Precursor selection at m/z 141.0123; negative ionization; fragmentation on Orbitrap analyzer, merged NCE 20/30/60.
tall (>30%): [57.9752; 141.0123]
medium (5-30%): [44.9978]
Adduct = [M-H]-
Formula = C5H6N2OS
Smiles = Cc1cc(=O)nc(S)[nH]1
Name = methylthiouracil
